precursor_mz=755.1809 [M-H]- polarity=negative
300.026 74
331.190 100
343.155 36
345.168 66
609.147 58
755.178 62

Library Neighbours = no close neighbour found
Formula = C36H36O18
Neutral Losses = C9H6O2 (a coumaroyl unit) to 609.147
Smiles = CC1OC(OCC2OC(Oc3c(-c4ccc(O)c(O)c4)oc4cc(O)cc(O)c4c3=O)C(O)C(O)C2OC(=O)C=Cc2ccc(O)cc2)C(O)C(O)C1O
Name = Variabiloside E
Main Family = Rubiaceae
Instrument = Orbitrap ID-X
Collision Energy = NCE 20%
